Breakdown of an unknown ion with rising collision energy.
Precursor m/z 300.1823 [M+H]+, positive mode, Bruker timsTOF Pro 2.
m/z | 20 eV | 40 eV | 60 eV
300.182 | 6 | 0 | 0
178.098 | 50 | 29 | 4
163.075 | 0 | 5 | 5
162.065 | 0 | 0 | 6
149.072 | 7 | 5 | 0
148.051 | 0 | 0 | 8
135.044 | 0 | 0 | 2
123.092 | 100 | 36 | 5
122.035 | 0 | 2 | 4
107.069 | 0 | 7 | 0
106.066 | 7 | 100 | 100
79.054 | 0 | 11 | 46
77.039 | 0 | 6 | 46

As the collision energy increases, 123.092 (C7H11N2+) gives way to 106.066 (C7H8N+) as the dominant ion.
{"formula": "C16H21N5O", "smiles": "Cc1cccc(CNC(=O)Nc2cnc(C(C)(C)C)nc2)n1"}
